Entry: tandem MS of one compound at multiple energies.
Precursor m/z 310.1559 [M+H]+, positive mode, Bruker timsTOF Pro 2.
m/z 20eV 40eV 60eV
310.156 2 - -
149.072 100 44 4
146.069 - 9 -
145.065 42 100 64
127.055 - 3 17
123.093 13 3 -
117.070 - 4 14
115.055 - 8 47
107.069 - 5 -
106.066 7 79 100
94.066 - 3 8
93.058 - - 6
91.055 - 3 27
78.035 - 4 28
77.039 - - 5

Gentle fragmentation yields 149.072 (C8H9N2O+) as the main ion, while stronger fragmentation makes 106.066 (C7H8N+) the main ion.
Question: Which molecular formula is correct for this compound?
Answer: C18H19N3O2
Question: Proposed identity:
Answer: 3-[(3-methyl-1-benzofuran-2-yl)methyl]-1-[2-(pyridin-2-yl)ethyl]urea
Question: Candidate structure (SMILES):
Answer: Cc1c(CNC(=O)NCCc2ccccn2)oc2ccccc12
